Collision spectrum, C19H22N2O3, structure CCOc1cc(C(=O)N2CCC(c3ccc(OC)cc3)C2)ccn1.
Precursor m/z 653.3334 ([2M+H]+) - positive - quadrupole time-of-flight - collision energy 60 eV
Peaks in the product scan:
mz,Intensity,label
122.0256,135,C6H4NO2+
139.0500,71,
161.0867,21,
161.0971,155,C11H13O+
176.1070,44,C11H14NO+
299.1390,1000,C17H19N2O3+
